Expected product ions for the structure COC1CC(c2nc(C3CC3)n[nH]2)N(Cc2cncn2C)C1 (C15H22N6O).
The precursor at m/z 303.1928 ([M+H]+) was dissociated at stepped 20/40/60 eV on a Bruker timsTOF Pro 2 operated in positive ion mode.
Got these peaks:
{"data": [[86.061, 21, "C4H8NO+"], [95.061, 1000, "C5H7N2+"], [97.077, 50, "C5H9N2+"], [136.088, 46, "C7H10N3+"], [160.088, 34, "C9H10N3+"], [175.099, 122, "C9H11N4+"], [189.114, 27, "C10H13N4+"], [207.125, 319, "C10H15N4O+"], [221.141, 193, "C11H17N4O+"], [303.194, 174, "C15H23N6O+"]]}
Ion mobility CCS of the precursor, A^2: 174.1
